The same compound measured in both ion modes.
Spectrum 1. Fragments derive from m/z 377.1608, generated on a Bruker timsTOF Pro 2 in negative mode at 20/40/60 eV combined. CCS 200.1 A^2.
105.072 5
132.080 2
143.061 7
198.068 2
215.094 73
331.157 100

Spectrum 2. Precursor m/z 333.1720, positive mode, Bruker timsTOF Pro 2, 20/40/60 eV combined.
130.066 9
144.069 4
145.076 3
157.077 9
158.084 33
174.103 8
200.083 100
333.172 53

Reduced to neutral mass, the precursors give 332.1626 from 377.1608 as [M+HCOO]-; 332.1647 from 333.1720 as [M+H]+.
Chemical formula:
C20H20N4O
Assign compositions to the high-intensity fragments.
from the [M+H]+ precursor, 200.083 C11H10N3O+; 174.103 C10H12N3+; 158.084 C10H10N2+; 157.077 C10H9N2+; 130.066 C9H8N+
Canonical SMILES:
c12ccccc1C(CNC(=O)NCc1ccc(-n3ccnc3)cc1)C2
